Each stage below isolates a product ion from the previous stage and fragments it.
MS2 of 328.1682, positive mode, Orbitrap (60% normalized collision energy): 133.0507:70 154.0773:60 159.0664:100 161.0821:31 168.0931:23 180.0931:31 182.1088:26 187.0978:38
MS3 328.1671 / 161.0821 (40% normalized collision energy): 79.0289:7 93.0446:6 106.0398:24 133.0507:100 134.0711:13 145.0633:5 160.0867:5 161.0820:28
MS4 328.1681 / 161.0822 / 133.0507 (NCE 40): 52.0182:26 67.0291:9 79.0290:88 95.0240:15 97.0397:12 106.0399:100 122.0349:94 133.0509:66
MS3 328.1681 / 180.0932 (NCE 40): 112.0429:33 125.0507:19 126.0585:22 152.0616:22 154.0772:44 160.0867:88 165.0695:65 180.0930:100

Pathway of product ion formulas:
C16H19FN7+, minus C8H10FN3 gives C8H9N4+, minus C2H4 gives C6H5N4+
C16H19FN7+, minus C7H8N4 gives C9H11FN3+
1. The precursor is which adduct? [M+H]+
2. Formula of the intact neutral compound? C16H18FN7
3. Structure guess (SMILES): CCc1ncnc(N2CCCN(c3nccc(C#N)n3)CC2)c1F
